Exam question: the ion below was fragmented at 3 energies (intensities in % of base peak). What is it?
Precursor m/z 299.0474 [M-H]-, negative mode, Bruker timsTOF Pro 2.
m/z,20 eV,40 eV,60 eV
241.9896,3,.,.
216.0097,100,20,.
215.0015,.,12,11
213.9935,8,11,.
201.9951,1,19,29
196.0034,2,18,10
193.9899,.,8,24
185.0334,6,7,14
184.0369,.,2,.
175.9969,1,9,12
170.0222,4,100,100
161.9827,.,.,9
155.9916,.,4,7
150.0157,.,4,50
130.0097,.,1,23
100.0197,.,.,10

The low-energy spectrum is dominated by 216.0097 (C9H5F3NS-), the high-energy spectrum by 170.0222 (C8H3F3N-).
FRAGMENTS: 216.0097 C9H5F3NS-, 215.0015 C9H4F3NS-, 213.9935 C9H3F3NS-, 201.9951 C8H3F3NS-, 196.0034 C9H4F2NS-, 175.9969 C9H3FNS-, 170.0222 C8H3F3N-, 150.0157 C8H2F2N-
FORMULA: C13H11F3N2OS
SMILES: C=CCNC(=O)CSc1ccc(C#N)c(C(F)(F)F)c1
